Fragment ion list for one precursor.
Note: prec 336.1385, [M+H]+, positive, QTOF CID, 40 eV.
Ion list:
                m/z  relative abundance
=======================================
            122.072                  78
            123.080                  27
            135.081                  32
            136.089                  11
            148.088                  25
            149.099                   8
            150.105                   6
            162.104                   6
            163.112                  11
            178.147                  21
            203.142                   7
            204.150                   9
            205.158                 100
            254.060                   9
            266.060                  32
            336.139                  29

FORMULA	C16H21N3O3S
SMILES	Cc1cc(NS(=O)(=O)c2ccoc2)cnc1N1CCCCC1C
